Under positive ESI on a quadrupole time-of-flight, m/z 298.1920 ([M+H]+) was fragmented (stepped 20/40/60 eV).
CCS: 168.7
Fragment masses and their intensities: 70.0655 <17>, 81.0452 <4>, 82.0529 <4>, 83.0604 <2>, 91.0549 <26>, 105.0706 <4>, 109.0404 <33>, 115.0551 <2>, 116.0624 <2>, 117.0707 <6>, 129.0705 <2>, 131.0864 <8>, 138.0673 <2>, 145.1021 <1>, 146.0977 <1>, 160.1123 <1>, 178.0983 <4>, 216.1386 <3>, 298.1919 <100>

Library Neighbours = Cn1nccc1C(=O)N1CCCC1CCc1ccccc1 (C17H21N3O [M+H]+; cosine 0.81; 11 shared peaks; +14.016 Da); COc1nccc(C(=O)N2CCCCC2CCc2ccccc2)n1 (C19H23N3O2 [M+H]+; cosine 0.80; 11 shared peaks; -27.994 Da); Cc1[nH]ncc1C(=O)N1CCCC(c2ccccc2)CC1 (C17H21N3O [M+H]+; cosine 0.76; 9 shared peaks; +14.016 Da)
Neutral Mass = 297.1841
Candidate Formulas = C18H23N3O (+2.1 ppm), C8H24FN9S (-4.1 ppm), C12H25F2N3O3 (-5.6 ppm), C14H29ClFNO2 (-7.9 ppm); 15 CHNOPSFCl formulas within 10 ppm
Formula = C18H23N3O
Groups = amide; benzene ring; pyrrolidine; pyrazole
Smiles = CCC(c1ccccc1)C1CCCN1C(=O)c1ccnn1C
